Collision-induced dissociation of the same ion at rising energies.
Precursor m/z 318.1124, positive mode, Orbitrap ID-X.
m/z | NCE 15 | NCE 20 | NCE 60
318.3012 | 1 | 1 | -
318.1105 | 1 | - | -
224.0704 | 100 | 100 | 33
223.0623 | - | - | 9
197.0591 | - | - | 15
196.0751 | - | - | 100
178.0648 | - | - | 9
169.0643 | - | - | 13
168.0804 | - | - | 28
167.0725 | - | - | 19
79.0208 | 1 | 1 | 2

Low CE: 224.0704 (C14H10NO2+) most intense. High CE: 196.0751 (C13H10NO+) most intense.
{"adduct": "[M+H]+", "fragments": "224.0704 C14H10NO2+; 197.0591 C13H9O2+; 196.0751 C13H10NO+; 169.0643 C12H9O+; 168.0804 C12H10N+; 167.0725 C12H9N+", "formula": "C20H15NO3", "class": "Indolines", "smiles": "O=C1Nc2ccccc2C1(c1ccc(O)cc1)c1ccc(O)cc1", "name": "Oxyphenisatin"}
